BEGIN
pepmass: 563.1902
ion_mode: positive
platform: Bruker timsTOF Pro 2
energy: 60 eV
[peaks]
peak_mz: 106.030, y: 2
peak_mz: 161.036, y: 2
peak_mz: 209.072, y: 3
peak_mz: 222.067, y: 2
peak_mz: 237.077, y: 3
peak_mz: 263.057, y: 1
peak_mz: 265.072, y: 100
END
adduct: [2M+H]+
formula: C14H11N5O2
smiles: NC(=O)c1n[nH]c2ccc(NC(=O)c3cccnc3)cc12
